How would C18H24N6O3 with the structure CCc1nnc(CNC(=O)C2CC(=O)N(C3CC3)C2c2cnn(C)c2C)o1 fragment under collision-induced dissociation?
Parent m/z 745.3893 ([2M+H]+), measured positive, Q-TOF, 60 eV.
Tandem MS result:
150.056 83 C8H8NO2+
161.072 10 C9H9N2O+
218.130 32 C12H16N3O+
246.124 100 C13H16N3O2+
316.140 37 C15H18N5O3+
